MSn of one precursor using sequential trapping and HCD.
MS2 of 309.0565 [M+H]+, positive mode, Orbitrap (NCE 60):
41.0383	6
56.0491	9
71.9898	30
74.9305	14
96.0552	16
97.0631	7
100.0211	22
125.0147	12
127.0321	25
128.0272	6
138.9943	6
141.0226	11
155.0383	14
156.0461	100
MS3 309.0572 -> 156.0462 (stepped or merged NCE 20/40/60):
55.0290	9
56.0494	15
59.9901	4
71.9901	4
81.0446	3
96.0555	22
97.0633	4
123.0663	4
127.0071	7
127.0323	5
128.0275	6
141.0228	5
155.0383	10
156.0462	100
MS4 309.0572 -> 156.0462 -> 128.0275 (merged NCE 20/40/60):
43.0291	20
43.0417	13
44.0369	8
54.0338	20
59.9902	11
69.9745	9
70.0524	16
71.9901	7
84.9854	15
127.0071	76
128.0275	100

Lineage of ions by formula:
C13H14ClN4OS+ -(C8H6ClO)-> C5H8N4S+ -(CH2N)-> C4H6N3S+
Best-fit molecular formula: C13H13ClN4OS
Resolved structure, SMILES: O=C(CSC1=NNC2=NCCCN21)c1ccc(Cl)cc1
